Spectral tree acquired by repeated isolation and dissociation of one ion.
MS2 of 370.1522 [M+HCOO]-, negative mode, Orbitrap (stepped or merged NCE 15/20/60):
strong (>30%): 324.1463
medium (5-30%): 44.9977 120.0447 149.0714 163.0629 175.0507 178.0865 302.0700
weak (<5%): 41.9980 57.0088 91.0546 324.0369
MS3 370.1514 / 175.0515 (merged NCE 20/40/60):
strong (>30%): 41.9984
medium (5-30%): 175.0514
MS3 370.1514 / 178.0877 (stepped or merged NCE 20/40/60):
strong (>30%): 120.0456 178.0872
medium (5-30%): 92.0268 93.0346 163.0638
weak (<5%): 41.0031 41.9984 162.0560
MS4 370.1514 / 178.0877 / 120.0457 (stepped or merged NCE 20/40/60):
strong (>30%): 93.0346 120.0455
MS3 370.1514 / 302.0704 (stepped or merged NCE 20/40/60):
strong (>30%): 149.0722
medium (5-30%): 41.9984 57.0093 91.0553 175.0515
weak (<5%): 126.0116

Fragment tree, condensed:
C18H20N5O4-, minus C8H8N4O2 gives C10H12NO2-, minus C3H6O gives C7H6NO-
1. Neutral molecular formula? C17H19N5O2
2. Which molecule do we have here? 3-({IMIDAZO[1,2-A]PYRAZIN-3-YL}AMINO)-N-[(3-METHOXYPHENYL)METHYL]PROPANAMIDE
3. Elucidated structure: N(Cc1cccc(OC)c1)C(=O)CCNc1cnc2cnccn12
